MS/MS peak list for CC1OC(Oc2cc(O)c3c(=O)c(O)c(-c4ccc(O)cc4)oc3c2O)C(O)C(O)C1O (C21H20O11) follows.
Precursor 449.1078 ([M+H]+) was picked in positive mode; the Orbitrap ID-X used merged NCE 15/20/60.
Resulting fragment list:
mass_to_charge <- c(121.0284, 153.0182, 169.0132, 181.0133, 303.0500)
intensity <- c(96, 25, 199, 46, 999)
